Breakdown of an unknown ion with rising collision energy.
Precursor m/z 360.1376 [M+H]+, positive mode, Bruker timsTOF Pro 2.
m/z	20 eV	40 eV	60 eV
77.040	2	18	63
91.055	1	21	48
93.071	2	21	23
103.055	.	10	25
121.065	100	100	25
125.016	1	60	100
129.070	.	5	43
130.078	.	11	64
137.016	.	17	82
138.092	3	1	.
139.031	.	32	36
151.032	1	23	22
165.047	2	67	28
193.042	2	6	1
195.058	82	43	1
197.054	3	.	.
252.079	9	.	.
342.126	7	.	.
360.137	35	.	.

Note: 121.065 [C8H9O+] is the top peak at low CE, replaced by 125.016 [C7H6Cl+] once the energy is high.
Formula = C20H22ClNO3
Smiles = O=C(N1CCCc2occc2C1)C1(c2ccc(Cl)cc2)CCOCC1
